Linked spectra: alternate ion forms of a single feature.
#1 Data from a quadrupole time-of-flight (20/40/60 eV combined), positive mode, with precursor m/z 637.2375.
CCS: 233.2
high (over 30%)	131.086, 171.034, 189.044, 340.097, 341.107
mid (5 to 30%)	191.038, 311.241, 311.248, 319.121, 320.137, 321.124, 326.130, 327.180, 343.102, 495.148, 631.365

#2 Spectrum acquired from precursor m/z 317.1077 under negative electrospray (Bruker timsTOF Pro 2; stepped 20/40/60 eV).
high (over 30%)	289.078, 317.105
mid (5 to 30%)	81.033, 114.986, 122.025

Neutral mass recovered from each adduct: 318.1151 from 637.2375 as [2M+H]+, 318.1150 from 317.1077 as [M-H]-.
Which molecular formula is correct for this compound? C15H18N4O2S. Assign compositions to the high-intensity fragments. from the [2M+H]+ precursor, 189.044 C5H9N4O2S+; 171.034 C5H7N4OS+; 131.086 C10H11+. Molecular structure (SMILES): c1nnc(S(C)=O)n1CC(=O)NC1(c2ccccc2)CCC1. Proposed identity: 2-(3-methanesulfinyl-4H-1,2,4-triazol-4-yl)-N-(1-phenylcyclobutyl)acetamide.
